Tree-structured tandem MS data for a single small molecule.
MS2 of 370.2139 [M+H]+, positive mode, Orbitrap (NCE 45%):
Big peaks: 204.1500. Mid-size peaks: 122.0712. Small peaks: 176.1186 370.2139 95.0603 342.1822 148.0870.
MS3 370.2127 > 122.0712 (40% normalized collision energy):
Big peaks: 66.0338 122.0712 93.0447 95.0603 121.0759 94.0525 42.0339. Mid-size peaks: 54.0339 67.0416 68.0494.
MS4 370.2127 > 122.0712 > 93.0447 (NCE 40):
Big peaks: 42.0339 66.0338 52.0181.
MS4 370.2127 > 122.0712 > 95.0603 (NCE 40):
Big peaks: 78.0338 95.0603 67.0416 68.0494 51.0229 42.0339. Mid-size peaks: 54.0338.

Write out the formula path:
C21H28N3O3+ -(C15H20O3)-> C6H8N3+ -(CH3N)-> C5H5N2+
C21H28N3O3+ -(C15H20O3)-> C6H8N3+ -(CHN)-> C5H7N2+
Q: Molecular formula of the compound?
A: C21H27N3O3
Q: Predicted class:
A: Benzenoids > Benzene and substituted derivatives > Benzoic acids and derivatives
Q: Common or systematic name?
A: Pirodavir
Q: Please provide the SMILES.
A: CCOC(=O)c1ccc(OCCC2CCN(c3ccc(C)nn3)CC2)cc1
